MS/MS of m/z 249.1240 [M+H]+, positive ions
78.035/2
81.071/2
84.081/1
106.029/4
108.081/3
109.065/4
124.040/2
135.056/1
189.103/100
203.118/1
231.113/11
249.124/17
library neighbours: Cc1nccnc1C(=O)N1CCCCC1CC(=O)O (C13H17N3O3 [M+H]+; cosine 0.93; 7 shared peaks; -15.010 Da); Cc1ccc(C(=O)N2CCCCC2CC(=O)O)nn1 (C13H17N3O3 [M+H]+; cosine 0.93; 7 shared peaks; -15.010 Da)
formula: C13H16N2O3
smiles: O=C(O)CC1CCCCN1C(=O)c1ccccn1
instrument: Bruker timsTOF Pro 2
collision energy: 20 eV
ccs: 152.7
